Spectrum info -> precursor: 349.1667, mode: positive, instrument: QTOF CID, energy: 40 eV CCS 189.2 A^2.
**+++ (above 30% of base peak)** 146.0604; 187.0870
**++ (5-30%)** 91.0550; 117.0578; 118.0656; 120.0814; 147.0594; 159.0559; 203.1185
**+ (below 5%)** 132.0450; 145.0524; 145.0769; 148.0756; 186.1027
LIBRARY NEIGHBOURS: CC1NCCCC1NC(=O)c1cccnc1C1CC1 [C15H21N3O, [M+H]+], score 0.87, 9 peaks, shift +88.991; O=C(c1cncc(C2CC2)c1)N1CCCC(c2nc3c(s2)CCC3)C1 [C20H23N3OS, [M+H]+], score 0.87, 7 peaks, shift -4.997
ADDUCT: [M+H]+
CANDIDATE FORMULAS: C20H20N4O2 (+2.3 ppm), C10H18F2N10O2 (+3.4 ppm), C15H21ClN8 (+4.7 ppm); 61 CHNOPSFCl formulas within 10 ppm
FORMULA: C20H20N4O2
SMILES: CC(Cn1ncc2ccccc2c1=O)NC(=O)C1CC1c1ccncc1
